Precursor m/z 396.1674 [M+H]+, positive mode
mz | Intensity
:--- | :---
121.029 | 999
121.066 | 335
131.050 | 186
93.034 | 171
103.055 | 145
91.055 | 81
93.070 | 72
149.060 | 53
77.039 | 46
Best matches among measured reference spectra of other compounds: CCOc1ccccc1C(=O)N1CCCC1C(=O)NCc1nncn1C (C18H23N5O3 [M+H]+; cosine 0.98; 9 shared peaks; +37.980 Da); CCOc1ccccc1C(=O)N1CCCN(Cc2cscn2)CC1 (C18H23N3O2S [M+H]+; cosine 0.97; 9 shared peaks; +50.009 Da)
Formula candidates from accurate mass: C20H21N5O4 (+1.9 ppm), C17H27F2NO5S (+5.9 ppm), C11H24F3N5O7 (-6.7 ppm), C10H22ClF4N9O (+7.4 ppm); 105 CHNOPSFCl formulas within 10 ppm
What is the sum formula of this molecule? C20H21N5O4
Diagnostic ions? 77.039 = phenyl
Give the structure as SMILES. CCOc1ccccc1C(=O)N1CCCC1c1nc(-c2cc(C(N)=O)c[nH]2)no1
Instrument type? Bruker timsTOF Pro 2
Energy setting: 60 eV
Collision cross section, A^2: 188.9
